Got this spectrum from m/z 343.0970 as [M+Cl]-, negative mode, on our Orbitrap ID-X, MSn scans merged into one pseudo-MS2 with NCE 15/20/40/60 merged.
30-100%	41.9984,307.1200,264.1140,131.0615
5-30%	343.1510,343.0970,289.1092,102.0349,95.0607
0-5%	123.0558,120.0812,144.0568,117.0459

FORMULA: C17H16N4O2
SMILES: NC(=O)Cn1c(CNC(=O)c2ccccc2)nc2ccccc21
